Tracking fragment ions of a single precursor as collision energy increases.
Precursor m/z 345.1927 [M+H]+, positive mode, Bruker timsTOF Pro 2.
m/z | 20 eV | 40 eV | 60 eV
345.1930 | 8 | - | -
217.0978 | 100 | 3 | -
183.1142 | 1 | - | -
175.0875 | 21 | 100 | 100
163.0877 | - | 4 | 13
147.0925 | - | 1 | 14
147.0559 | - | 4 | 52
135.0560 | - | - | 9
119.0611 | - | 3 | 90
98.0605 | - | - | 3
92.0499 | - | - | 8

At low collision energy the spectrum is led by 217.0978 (C12H13N2O2+); at high energy, 175.0875 (C10H11N2O+) takes over.
- Fragment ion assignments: 217.0978 C12H13N2O2+, 175.0875 C10H11N2O+, 163.0877 C9H11N2O+, 147.0925 C9H11N2+, 147.0559 C8H7N2O+, 119.0611 C7H7N2+
- what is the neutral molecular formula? C18H24N4O3
- Deduced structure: N1(C(=O)CCn2c(=O)n(CC)c3ccccc32)CCNC(=O)C1(C)C
- Library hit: 1-[3-(2,2-dimethyl-3-oxopiperazin-1-yl)-3-oxopropyl]-3-ethyl-2,3-dihydro-1H-1,3-benzodiazol-2-one
